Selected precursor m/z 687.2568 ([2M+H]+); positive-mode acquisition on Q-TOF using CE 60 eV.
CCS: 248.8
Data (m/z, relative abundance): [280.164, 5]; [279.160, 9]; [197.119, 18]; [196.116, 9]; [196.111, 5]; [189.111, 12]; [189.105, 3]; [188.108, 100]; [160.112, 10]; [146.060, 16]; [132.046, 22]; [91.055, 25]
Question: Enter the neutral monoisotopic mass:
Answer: 343.1242
Question: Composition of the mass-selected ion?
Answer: C38H43N2O6S2+
Question: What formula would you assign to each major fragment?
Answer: 188.108 C12H14NO+, 160.112 C11H14N+, 146.060 C9H8NO+, 132.046 C8H6NO+, 91.055 C7H7+
Question: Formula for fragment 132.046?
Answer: C8H6NO+
Question: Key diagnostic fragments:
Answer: 91.055 = benzyl/tropylium
Question: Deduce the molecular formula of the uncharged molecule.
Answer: C19H21NO3S
Question: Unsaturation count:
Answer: 10
Question: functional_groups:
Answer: amide, sulfone, benzene ring
Question: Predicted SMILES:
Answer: CC1CC1C(=O)Nc1cccc(CS(=O)(=O)Cc2ccccc2)c1
